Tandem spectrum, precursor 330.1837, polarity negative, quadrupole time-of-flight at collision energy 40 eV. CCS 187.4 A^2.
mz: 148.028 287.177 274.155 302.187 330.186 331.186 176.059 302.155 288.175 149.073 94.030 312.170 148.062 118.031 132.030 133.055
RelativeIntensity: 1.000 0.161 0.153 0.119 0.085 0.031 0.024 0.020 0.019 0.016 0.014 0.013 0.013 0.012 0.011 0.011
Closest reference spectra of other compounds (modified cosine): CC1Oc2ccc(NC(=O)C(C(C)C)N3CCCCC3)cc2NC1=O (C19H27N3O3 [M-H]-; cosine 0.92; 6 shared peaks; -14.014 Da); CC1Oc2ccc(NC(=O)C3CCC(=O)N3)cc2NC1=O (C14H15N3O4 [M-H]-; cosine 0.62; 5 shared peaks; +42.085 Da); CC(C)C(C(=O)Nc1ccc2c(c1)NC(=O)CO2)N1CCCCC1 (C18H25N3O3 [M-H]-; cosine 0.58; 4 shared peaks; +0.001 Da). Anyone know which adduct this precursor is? [M-H]-. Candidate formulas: C16H30NO4P (-0.8 ppm), C13H28F3N3OS (+1.4 ppm), C18H25N3O3 (+4.2 ppm); 24 CHNOPSFCl formulas within 10 ppm. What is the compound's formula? C18H25N3O3. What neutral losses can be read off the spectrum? CHNO (isocyanic acid) to 287.177. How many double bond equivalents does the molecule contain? 8. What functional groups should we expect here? amide; lactam; tertiary amine; benzene ring; piperidine. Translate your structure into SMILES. CC1Oc2ccc(NC(=O)C3CCCCN3C(C)C)cc2NC1=O.
